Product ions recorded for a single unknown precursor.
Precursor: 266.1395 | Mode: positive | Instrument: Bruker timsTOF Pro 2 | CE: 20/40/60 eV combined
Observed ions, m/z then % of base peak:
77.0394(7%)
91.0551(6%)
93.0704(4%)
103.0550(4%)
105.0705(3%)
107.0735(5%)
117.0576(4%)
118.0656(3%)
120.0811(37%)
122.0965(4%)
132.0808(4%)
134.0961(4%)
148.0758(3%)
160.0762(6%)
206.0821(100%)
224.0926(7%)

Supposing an [M+H]+ ion, M works out to 266.1395 - 1.0073 = 265.1322 Da.
The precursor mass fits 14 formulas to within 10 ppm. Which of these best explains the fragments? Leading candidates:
C14H19NO4 +3.1 ppm, 96%
C8H20N5O3P +7.0 ppm, 66%
C7H16FN7O3 +8.9 ppm, 88%
The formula C14H19NO4 best accounts for the observed fragments, at +3.1 ppm and RDBE 6.
Given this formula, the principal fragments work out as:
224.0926 C11H14NO4+, loss of propene (C3H6)
206.0821 C11H12NO3+, loss of C3H8O
160.0762 C10H10NO+, loss of C4H10O3
132.0808 C9H10N+, loss of C5H10O4
120.0811 C8H10N+, loss of C6H10O4
107.0735 C7H9N+, loss of C7H11O4
93.0704 C7H9+, loss of C7H11NO4
91.0551 C7H7+, loss of C7H13NO4
77.0394 C6H5+, loss of C8H15NO4; phenyl
Compound: 2,4-dimethyl-5-[2-(propan-2-yloxy)acetamido]benzoic acid. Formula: C14H19NO4. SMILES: Cc1cc(C)c(C(=O)O)cc1NC(=O)COC(C)C.
